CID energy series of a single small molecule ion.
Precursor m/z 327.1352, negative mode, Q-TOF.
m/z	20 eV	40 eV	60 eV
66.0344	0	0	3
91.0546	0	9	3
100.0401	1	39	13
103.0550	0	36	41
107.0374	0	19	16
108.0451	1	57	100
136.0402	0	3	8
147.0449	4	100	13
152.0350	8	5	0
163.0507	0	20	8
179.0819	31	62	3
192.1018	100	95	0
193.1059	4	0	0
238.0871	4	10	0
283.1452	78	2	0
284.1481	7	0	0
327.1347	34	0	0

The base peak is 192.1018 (C11H14NO2-) when the collision energy is low and 108.0451 (C6H6NO-) when it is high.
adduct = [M-H]-
fragments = 283.1452 C17H19N2O2-, 192.1018 C11H14NO2-, 179.0819 C9H11N2O2-, 163.0507 C8H7N2O2-, 147.0449 C9H7O2-, 108.0451 C6H6NO-, 107.0374 C6H5NO-, 103.0550 C8H7-
formula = C18H20N2O4
smiles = O=C(c1ccc(C)[nH]c1=O)N(CC)C(Cc1ccccc1)C(=O)O
